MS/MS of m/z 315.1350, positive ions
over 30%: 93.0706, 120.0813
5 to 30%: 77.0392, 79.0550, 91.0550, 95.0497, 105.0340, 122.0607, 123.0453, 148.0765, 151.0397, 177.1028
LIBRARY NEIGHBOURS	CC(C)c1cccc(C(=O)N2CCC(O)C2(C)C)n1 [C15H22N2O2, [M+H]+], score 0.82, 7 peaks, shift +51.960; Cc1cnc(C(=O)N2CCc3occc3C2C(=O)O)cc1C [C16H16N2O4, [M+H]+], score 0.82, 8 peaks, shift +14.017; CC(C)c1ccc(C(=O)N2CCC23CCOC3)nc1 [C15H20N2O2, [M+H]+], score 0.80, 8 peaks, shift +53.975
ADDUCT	[M+H]+
FORMULA	C17H18N2O4
GROUPS	carboxylic acid; amide; pyridine; furan
SMILES	CC(C)c1cccc(C(=O)N2CCc3occc3C2C(=O)O)n1
INSTRUMENT	Bruker timsTOF Pro 2
COLLISION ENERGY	40 eV
